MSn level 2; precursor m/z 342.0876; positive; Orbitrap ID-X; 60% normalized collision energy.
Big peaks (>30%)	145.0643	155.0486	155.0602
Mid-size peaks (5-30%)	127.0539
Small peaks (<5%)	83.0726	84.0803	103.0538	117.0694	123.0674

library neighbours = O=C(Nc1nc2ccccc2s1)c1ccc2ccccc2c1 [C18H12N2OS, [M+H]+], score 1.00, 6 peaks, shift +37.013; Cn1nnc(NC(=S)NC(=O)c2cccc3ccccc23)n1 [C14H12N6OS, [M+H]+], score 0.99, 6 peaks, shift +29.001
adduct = [M+H]+
candidate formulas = C12H13ClFN7O2 (0.0 ppm), C11H17ClF5NO3 (-4.1 ppm), C10H17FN3O7P (+4.4 ppm), C19H16ClNO3 (-4.5 ppm), C15H20ClN3S2 (+4.7 ppm); 46 CHNOPSFCl formulas within 5 ppm
formula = C19H16ClNO3
precursor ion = C19H17ClNO3+
fragments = 155.0486 C11H7O+, 127.0539 C10H7+
groups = amide; methoxy; benzene ring; aryl chloride
smiles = COc1cc(OC)c(NC(=O)c2cccc3ccccc23)cc1Cl
